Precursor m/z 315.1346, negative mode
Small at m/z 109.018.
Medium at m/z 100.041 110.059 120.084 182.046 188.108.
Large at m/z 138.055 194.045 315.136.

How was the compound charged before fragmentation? [M-H]-
Elemental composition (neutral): C17H20N2O4
What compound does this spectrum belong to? 1-[1-(2-ethylphenyl)-5-oxopyrrolidine-3-amido]cyclopropane-1-carboxylic acid
Structure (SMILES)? OC(=O)C1(NC(=O)C2CC(=O)N(c3ccccc3CC)C2)CC1
MS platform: Bruker timsTOF Pro 2
Collision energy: 20/40/60 eV combined
Collision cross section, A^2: 188.6
